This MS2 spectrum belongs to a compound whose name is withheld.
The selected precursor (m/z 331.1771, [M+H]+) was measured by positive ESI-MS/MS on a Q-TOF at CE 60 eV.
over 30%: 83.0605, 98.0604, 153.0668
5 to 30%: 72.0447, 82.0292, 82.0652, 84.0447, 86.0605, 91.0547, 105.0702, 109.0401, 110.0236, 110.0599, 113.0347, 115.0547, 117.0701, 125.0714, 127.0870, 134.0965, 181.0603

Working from [M+H]+: M = 331.1771 - 1.0073 = 330.1698 Da.
Entry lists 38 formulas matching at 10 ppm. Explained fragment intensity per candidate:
C17H22N4O3 +1.9 ppm, 100%
C11H23N8O2P +5.0 ppm, 100%
C10H19FN10O2 +6.6 ppm, 100%
Equal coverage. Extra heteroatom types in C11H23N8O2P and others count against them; C17H22N4O3 stands (+1.9 ppm, RDBE 9).
Explained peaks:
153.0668 C7H9N2O2+, loss of C10H14N2O
127.0870 C6H11N2O+, loss of C11H12N2O2
98.0604 C5H8NO+, loss of C12H15N3O2
83.0605 C4H7N2+, loss of C13H16N2O3
82.0292 C4H4NO+, loss of C13H19N3O2
Fragment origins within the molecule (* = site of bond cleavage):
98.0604 *CCNC(=O)CC*
What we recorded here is 3-(2,5-dioxoimidazolidin-4-yl)-N-[2-(1,2,3,4-tetrahydroisoquinolin-2-yl)ethyl]propanamide, with formula C17H22N4O3 and SMILES O=C(CCC1NC(=O)NC1=O)NCCN1CCc2ccccc2C1.
